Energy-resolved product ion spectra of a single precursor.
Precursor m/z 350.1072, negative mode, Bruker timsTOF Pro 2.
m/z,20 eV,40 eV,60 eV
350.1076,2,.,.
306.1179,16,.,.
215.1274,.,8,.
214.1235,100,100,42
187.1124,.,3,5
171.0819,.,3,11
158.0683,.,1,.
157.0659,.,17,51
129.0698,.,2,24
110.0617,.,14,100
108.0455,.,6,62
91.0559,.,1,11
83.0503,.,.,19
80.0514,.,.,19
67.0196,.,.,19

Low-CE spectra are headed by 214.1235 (C14H16NO-); high-CE spectra are headed by 110.0617 (C6H8NO-).
adduct: [M-H]-
formula: C17H21NO5S
smiles: C1(CC(=O)N2CCS(=O)(=O)CC2C(=O)O)CC(c2ccccc2)C1
name: 1,1-dioxo-4-[2-(3-phenylcyclobutyl)acetyl]-1lambda6-thiomorpholine-3-carboxylic acid
